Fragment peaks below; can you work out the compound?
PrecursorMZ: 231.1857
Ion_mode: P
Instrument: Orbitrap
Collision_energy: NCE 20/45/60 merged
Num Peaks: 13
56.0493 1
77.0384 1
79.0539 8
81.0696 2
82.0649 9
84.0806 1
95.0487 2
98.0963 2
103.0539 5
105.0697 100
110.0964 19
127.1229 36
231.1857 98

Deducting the [M+H]+ adduct from the precursor gives 231.1857 - 1.0073 = 230.1784 Da.
For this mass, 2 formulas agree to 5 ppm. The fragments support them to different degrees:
C15H22N2 +0.5 ppm, 99%
C12H23FN2O -4.4 ppm, 38%
Since C15H22N2 explains more fragment intensity than any rival, it was chosen (+0.5 ppm, RDBE 6).
Proposed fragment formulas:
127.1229 C7H15N2+, loss of C8H8
110.0964 C7H12N+, loss of C8H11N
105.0697 C8H9+, loss of C7H14N2
103.0539 C8H7+, loss of C7H16N2
82.0649 C5H8N+, loss of C10H15N
79.0539 C6H7+, loss of C9H16N2
The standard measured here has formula C15H22N2 and structure C1CC2CCN1CC2NC(C)c1ccccc1.
